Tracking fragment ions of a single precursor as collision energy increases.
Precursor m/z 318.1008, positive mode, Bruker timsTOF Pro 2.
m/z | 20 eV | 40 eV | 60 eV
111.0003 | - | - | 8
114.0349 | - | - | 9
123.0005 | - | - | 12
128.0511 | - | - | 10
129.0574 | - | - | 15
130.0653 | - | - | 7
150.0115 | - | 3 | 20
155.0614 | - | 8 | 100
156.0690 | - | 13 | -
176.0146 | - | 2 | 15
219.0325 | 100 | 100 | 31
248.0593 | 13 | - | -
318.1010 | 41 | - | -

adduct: [M+H]+
fragments: 248.0593 C12H11ClN3O+; 219.0325 C11H8ClN2O+; 156.0690 C10H8N2+
formula: C16H16ClN3O2
smiles: Cc1cc(C(=O)N2CCC23COC3)nn1-c1ccc(Cl)cc1
name: 1-[1-(4-chlorophenyl)-5-methyl-1H-pyrazole-3-carbonyl]-6-oxa-1-azaspiro[3.3]heptane
